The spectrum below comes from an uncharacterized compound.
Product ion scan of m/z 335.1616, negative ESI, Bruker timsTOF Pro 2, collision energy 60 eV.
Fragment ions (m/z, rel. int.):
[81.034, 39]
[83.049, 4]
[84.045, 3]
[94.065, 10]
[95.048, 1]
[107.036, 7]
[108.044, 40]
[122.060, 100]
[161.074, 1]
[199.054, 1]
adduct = [M-H]-
formula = C17H24N2O5
smiles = CCOC1CC(NC(=O)c2oc(C3CC3)nc2C)(C(=O)O)C1(C)C
name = 1-(2-cyclopropyl-4-methyl-1,3-oxazole-5-amido)-3-ethoxy-2,2-dimethylcyclobutane-1-carboxylic acid
